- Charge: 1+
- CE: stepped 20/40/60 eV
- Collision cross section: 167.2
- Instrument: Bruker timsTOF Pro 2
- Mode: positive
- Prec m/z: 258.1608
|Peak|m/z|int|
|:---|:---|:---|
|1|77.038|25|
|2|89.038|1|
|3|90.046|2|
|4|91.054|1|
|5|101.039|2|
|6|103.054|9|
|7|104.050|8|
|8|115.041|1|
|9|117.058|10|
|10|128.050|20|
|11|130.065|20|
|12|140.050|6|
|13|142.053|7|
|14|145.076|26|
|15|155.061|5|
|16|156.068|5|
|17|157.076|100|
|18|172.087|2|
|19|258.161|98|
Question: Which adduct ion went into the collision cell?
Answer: [M+H]+
Question: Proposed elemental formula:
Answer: C15H19N3O
Question: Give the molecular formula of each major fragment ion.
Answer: 157.076 C10H9N2+; 156.068 C10H8N2+; 155.061 C10H7N2+; 145.076 C9H9N2+; 142.053 C9H6N2+; 140.050 C10H6N+; 128.050 C9H6N+; 77.038 C6H5+
Question: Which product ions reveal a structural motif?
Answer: 77.038 = phenyl
Question: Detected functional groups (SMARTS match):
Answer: amide, benzene ring, pyrazole
Question: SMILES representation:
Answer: CC(C)(C)C(=O)NCc1cnn(-c2ccccc2)c1
